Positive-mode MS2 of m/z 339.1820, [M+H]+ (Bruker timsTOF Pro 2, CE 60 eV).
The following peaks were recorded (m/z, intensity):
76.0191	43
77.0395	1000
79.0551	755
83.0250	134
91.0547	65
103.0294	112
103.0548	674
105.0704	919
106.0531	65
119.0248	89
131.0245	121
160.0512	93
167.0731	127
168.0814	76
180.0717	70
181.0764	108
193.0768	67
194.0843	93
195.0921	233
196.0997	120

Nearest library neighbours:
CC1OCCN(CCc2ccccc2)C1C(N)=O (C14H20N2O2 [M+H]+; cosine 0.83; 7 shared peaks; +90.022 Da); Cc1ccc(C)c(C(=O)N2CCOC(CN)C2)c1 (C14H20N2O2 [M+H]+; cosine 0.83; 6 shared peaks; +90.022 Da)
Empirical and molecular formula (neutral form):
C19H22N4O2
MS2 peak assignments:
105.0704 C8H9+; 79.0551 C6H7+; 77.0395 C6H5+
Are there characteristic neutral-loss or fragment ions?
77.0395 = phenyl
Name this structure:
4-(3-methyl-1,2,4-oxadiazol-5-yl)-N-({3-[(propan-2-yloxy)methyl]phenyl}methyl)pyridin-2-amine
Resolved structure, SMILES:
Cc1noc(-c2ccnc(NCc3cccc(COC(C)C)c3)c2)n1
